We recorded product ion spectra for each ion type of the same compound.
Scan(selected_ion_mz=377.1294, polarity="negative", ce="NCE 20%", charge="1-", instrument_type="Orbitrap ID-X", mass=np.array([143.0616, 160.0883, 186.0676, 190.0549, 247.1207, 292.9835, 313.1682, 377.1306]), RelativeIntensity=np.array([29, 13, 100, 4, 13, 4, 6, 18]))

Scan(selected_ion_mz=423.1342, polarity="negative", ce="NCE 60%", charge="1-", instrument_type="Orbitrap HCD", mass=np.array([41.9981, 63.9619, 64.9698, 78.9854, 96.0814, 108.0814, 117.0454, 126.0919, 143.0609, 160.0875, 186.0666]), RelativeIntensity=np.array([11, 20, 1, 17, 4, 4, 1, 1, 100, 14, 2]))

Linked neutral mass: 378.1367 from 377.1294 as [M-H]-; 378.1360 from 423.1342 as [M+HCOO]-
Formula	C17H22N4O4S
Fragments	from the [M-H]- precursor, 313.1682 C17H21N4O2-, 247.1207 C12H15N4O2-, 186.0676 C10H8N3O-, 160.0883 C9H10N3-, 143.0616 C9H7N2-
Smiles	c1cccc2[nH]c(C(C)NC(=O)N3CCOC4(CCS(=O)(=O)C4)C3)nc12
